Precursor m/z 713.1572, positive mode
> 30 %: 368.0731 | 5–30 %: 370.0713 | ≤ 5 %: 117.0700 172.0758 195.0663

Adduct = [2M+Na]+
Formula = C18H16FNO3S
Precursor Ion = C36H32F2N2NaO6S2+
Smiles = O=S(=O)(Cc1cccc(F)c1)Cc1coc(-c2ccc(C)cc2)n1
Instrument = Bruker timsTOF Pro 2
Collision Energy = stepped 20/40/60 eV
Ccs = 248.8
